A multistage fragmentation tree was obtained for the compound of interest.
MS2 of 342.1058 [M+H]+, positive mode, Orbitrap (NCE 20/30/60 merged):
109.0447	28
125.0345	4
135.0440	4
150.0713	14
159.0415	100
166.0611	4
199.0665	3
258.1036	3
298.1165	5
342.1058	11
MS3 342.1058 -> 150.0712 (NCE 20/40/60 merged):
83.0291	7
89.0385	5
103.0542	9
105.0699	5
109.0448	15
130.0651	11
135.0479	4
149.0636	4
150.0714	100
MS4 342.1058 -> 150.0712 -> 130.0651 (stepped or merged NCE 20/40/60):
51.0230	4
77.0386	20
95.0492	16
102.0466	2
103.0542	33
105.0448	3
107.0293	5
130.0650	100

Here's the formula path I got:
C15H15F3N3O3+ -(C6H6F2N2O3)-> C9H9FN+ -(FH)-> C9H8N+
formula	C15H14F3N3O3
smiles	CN(Cc1ccccc1C(F)(F)F)C(=O)Cn1cc(C(=O)O)cn1
